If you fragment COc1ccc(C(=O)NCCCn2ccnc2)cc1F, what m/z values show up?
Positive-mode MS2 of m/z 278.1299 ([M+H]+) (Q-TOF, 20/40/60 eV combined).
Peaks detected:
Big peaks, >30%: 153.0354 [C8H6FO2+], 210.0934 [C11H13FNO2+] | Mid-size peaks, 5-30%: 77.0386 [C6H5+], 95.0294 [C6H4F+], 110.0167, 125.0403 [C7H6FO+] | Small peaks, <5%: 75.0229 [C6H3+], 97.0450 [C6H6F+], 278.1304 [C14H17FN3O2+]
